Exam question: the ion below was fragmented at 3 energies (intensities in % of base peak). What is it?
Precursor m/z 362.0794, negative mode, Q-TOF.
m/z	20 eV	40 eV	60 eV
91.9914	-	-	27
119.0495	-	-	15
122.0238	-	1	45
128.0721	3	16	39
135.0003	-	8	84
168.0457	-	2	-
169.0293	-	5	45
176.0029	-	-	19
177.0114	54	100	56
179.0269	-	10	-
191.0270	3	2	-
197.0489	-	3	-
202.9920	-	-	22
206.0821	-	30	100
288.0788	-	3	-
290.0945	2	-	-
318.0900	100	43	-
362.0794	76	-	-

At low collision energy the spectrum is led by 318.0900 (C17H17ClNO3-); at high energy, 206.0821 (C11H12NO3-) takes over.
Adduct	[M-H]-
Fragments	318.0900 C17H17ClNO3-, 206.0821 C11H12NO3-, 202.9920 C11H4ClO2-, 179.0269 C10H8ClO-, 177.0114 C10H6ClO-, 176.0029 C10H5ClO-, 169.0293 C11H5O2-, 128.0721 C6H10NO2-
Formula	C18H18ClNO5
Name	2-{1-[5-(2-chlorophenyl)furan-2-yl]-N-(oxan-4-yl)formamido}acetic acid
Smiles	O=C(O)CN(C(=O)c1ccc(-c2ccccc2Cl)o1)C1CCOCC1
